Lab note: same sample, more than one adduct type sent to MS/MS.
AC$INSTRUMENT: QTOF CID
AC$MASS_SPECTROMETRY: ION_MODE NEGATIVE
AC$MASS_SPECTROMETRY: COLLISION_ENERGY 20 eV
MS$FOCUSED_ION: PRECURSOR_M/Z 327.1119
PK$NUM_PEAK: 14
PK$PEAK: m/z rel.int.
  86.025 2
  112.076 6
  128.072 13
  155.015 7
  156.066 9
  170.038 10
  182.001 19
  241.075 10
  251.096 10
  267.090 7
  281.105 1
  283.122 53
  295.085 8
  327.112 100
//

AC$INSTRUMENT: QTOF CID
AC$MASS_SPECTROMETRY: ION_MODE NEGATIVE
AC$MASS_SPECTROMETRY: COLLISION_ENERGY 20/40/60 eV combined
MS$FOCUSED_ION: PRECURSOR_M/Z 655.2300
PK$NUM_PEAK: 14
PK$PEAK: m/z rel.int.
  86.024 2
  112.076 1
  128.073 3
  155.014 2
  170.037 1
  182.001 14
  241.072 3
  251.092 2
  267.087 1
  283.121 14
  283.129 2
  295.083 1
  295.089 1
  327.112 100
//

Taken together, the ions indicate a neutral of 328.1192 from 327.1119 as [M-H]-, 328.1186 from 655.2300 as [2M-H]-.
Q: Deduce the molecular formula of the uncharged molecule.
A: C15H21ClN2O4
Q: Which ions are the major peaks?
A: from the [M-H]- precursor, 283.122 C14H20ClN2O2-, 241.075 C11H14ClN2O2-, 182.001 C8H5ClNO2-, 170.038 C8H9ClNO-, 128.072 C6H10NO2-
Q: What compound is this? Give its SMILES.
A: C(=O)(CN(CC(=O)O)C(C)C)Nc1cc(C)c(Cl)cc1OC
